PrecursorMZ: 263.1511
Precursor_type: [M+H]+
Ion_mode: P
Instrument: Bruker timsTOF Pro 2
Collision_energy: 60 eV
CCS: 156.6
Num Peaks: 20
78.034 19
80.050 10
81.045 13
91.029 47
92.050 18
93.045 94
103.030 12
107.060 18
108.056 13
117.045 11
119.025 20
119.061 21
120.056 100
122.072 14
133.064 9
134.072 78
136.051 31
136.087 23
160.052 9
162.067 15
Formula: C13H18N4O2
Fragments: 136.051 C6H6N3O+, 134.072 C7H8N3+, 120.056 C6H6N3+, 93.045 C5H5N2+, 91.029 C5H3N2+
Groups: urea; pyridine; morpholine
Smiles: O=C(Nc1cccnc1N1CCOCC1)NC1CC1
